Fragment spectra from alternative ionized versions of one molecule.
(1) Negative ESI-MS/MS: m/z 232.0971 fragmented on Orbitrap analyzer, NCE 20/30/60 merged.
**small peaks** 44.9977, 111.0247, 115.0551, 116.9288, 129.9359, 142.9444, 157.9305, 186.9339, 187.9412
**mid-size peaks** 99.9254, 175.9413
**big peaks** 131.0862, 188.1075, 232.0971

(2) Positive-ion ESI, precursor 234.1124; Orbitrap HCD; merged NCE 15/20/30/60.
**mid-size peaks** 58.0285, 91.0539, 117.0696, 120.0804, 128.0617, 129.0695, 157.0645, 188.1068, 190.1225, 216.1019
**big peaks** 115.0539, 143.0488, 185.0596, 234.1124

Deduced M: 233.1044 from 232.0971 as [M-H]-; 233.1051 from 234.1124 as [M+H]+.
Assigned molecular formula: C13H15NO3. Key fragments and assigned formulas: from the [M+H]+ precursor, 216.1019 C13H14NO2+; 185.0596 C12H9O2+; 143.0488 C10H7O+; 115.0539 C9H7+; 58.0285 C2H4NO+. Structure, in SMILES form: C1CC(C(=O)O)C(c2ccccc2)N(C)C1=O.
